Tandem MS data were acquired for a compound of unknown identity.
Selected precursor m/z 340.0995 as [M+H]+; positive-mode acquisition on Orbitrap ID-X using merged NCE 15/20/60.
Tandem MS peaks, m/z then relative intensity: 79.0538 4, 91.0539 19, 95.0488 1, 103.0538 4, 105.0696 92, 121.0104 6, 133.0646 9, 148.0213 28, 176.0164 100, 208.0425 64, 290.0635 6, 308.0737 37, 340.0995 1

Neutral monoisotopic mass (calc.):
339.0929
Precursor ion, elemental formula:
C19H18NO3S+
Any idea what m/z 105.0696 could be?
C8H9+
Detected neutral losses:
CH4O (methanol) to 308.0737
Any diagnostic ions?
91.0539 = benzyl/tropylium
Which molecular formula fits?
C19H17NO3S
Deduced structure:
COC(=O)c1sc2ccccc2c1NC(=O)CCc1ccccc1
